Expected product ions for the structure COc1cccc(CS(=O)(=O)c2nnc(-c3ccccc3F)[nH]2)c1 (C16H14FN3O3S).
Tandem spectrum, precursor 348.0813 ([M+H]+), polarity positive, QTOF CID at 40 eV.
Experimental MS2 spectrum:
strong (>30%): 121.065
medium (5-30%): 77.039 91.055 [C7H7+] 122.041 176.063 269.097
weak (<5%): 78.047 106.042 137.052 148.061 240.094 241.100 268.089 284.120
